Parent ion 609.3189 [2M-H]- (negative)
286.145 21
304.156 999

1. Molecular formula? C17H23NO4
2. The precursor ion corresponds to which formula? C34H45N2O8-
3. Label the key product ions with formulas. 304.156 C17H22NO4-
4. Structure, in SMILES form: CCOCc1cccc(NC(=O)C2CCC(C(=O)O)CC2)c1
5. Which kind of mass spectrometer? Bruker timsTOF Pro 2
6. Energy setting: 20 eV
7. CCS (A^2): 274.4
